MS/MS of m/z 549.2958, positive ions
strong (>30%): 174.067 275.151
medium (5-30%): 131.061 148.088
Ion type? [2M+H]+
What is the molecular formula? C14H18N4O2
Determine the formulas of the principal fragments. 275.151 C14H19N4O2+, 174.067 C9H8N3O+, 148.088 C8H10N3+, 131.061 C8H7N2+
Q: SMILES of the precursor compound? O=C(NCc1ccn2ccnc2c1)NC1CCCOC1
MS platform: Bruker timsTOF Pro 2
Collision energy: 60 eV
CCS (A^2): 222.6
